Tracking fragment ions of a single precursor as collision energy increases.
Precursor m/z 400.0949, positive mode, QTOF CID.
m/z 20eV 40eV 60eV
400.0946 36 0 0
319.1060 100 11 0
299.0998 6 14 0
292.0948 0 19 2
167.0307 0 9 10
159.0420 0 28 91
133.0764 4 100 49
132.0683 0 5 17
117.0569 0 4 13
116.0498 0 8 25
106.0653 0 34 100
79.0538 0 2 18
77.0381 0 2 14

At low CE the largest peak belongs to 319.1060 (C17H14F3N2O+); by high CE, 106.0653 (C7H8N+) is largest.
Which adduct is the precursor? [M+H]+
Q: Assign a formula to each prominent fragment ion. 319.1060 C17H14F3N2O+, 292.0948 C16H13F3NO+, 159.0420 C8H6F3+, 133.0764 C8H9N2+, 132.0683 C8H8N2+, 117.0569 C8H7N+, 116.0498 C8H6N+, 106.0653 C7H8N+
What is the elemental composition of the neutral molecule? C17H16F3N3O3S
Suggested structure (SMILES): C(C(=O)Nc1ccc2c(c1)N(S(N)(=O)=O)CC2)c1cccc(C(F)(F)F)c1
